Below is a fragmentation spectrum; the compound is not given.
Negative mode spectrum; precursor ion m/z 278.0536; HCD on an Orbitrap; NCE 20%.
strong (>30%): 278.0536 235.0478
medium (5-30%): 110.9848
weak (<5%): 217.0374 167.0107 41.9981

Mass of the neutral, [M-H]- basis: 278.0536 + 1.0073 = 279.0609 Da
Taking C8H14N3O6P from the 20 candidates at 5 ppm (-4.1 ppm error, RDBE 4).
Product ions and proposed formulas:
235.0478 C7H12N2O5P-, loss of CHNO
110.9848 CH4O4P-, loss of C7H9N3O2
Annotated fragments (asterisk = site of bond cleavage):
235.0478 *c1ccn(CC(*)OCP(=O)(O)O)c(=O)n1
110.9848 *OCP(=O)(O)O
We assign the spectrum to Cidofovir, formula C8H14N3O6P, SMILES Nc1ccn(CC(CO)OCP(=O)(O)O)c(=O)n1.
State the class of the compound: Pyrimidines and pyrimidine derivatives
